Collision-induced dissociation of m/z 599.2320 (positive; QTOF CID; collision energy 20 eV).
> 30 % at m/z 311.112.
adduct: [2M+Na]+
neutral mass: 288.1222
formula: C14H16N4O3
precursor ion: C28H32N8NaO6+
fragments: 311.112 C14H16N4NaO3+
